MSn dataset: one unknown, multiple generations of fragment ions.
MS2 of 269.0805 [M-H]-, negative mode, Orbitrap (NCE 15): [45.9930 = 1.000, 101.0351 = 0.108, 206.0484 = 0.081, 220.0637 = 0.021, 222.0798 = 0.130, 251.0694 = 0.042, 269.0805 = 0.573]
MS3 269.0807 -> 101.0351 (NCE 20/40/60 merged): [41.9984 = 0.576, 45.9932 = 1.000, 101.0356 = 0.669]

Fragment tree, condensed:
C11H14ClN4O2- -(C8H9ClN2)-> C3H5N2O2-
Identify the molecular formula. C11H15ClN4O2. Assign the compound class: Halopyridines. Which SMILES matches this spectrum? CNC(=C[N+](=O)[O-])N(CC)Cc1ccc(Cl)nc1. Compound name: Nitenpyram.
